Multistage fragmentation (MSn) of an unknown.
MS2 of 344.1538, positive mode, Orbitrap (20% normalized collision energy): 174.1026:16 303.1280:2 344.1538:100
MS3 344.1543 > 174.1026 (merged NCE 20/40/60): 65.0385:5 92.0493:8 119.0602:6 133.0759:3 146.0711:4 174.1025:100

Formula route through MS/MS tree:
C17H22N5OS+ -(C7H10N2OS)-> C10H12N3+
{"adduct": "[M+H]+", "formula": "C17H21N5OS", "smiles": "Cc1nc(C)c(C(=O)N(C)C2CN(c3cc4c(nn3)CCC4)C2)s1"}
